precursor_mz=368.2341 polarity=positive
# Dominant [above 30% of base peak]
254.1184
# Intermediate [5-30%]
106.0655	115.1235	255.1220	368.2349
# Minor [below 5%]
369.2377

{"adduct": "[M+H]+", "formula": "C22H29N3O2", "name": "N-{4-[(4-ethylpiperazin-1-yl)methyl]phenyl}-3-phenoxypropanamide", "smiles": "CCN1CCN(Cc2ccc(NC(=O)CCOc3ccccc3)cc2)CC1", "instrument": "Bruker timsTOF Pro 2", "collision_energy": "20 eV", "ccs": "204.4"}
